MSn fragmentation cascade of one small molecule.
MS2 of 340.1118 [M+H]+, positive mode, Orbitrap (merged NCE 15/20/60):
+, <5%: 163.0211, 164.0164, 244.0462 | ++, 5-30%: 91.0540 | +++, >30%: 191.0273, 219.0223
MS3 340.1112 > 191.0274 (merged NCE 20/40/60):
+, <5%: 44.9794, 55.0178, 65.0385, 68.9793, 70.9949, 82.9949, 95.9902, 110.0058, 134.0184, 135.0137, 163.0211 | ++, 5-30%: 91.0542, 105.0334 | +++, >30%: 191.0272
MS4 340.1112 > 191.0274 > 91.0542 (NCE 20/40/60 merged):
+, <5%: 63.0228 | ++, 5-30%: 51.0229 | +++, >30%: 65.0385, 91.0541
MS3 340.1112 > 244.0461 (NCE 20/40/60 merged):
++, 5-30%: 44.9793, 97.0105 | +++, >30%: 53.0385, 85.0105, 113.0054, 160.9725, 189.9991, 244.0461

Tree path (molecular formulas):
C18H18N3O2S+ -(C9H11NO)-> C9H7N2OS+ -(C2N2OS)-> C7H7+
What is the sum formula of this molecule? C18H17N3O2S
Predicted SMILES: Cc1cc(C)cc(NC(=O)CSc2ccc(-c3ccco3)nn2)c1
